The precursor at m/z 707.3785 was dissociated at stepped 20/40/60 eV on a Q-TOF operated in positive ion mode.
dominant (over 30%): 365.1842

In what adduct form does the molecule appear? [2M+Na]+
What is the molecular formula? C20H26N2O3
Write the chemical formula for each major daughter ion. 365.1842 C20H26N2NaO3+
